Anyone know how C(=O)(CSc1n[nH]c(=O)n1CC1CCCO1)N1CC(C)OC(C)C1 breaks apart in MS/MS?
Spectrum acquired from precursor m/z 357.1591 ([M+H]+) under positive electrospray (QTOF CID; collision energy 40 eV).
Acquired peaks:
Product m/z,Abundance,assignment
242.061,100,C9H12N3O3S+
158.002,69,C4H4N3O2S+
85.065,67,C5H9O+
130.008,46,C3H4N3OS+
116.107,41,C6H14NO+
132.023,37,C3H6N3OS+
98.097,27,C6H12N+
83.049,13,C5H7O+
214.067,11,
128.108,8,C7H14NO+
144.048,7,C6H10NOS+
114.092,6,C6H12NO+
188.075,5,C8H14NO2S+
212.052,3,
67.055,3,C5H7+
273.102,3,C10H17N4O3S+
160.080,3,C7H14NOS+
170.065,3,C8H12NOS+
89.018,3,
162.017,3,
CCS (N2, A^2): 186.0
